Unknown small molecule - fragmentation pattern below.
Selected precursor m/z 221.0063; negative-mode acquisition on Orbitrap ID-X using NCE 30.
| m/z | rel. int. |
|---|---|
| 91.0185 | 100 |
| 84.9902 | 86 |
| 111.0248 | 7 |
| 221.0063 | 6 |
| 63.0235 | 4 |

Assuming [M-H]-, what neutral mass results? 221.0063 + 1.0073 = 222.0136 Da.
How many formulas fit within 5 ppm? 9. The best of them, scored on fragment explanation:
C14H6OS -1.6 ppm, 53%
C8H5F3O4 -1.9 ppm, 100%
C11H4F2O3 +3.3 ppm, 53%
m/z 84.9902 unexplained by C14H6OS; explained by C8H5F3O4 as CF3O-.
Top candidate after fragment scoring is C8H5F3O4 at -1.9 ppm with RDBE 5.
Assign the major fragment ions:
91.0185 C6H3O-, loss of C2HF3O3
84.9902 CF3O-, loss of C7H4O3
63.0235 C5H3-, loss of C3HF3O4
Fragmentation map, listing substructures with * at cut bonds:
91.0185 *c1cc(*)cc(O)c1
84.9902 *OC(F)(F)F
The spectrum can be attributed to 3-hydroxy-5-(trifluoromethoxy)benzoic acid, C8H5F3O4, c1(C(=O)O)cc(O)cc(OC(F)(F)F)c1.
